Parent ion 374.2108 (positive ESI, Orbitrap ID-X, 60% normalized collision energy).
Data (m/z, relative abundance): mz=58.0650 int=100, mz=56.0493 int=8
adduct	[M+H]+
neutral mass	373.2042
formula	C25H27NO2
fragments	58.0650 C3H8N+, 56.0493 C3H6N+
rdbe	13
smiles	CCC(=C(c1ccc(O)cc1)c1ccc(OCCNC)cc1)c1ccccc1
name	Endoxifen
